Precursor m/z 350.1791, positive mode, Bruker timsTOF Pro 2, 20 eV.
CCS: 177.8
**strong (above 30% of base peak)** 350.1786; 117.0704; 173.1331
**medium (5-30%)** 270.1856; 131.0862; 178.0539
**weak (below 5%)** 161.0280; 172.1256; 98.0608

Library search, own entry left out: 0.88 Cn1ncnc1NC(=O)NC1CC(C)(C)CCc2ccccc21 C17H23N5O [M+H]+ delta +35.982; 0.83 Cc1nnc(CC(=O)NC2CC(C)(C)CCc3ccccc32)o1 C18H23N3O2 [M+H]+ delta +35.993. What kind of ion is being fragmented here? [M+H]+. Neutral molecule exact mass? 349.1712. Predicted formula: C19H27NO3S. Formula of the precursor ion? C19H28NO3S+. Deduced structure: CC(C)C1CC(CNC(=O)C2(S(C)(=O)=O)CCC2)c2ccccc21.
